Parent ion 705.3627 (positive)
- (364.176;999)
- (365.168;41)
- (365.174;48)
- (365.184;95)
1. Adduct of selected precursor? [2M+Na]+
2. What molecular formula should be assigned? C18H23N5O2
3. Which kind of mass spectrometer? Bruker timsTOF Pro 2
4. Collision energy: 20 eV
5. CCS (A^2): 253.3
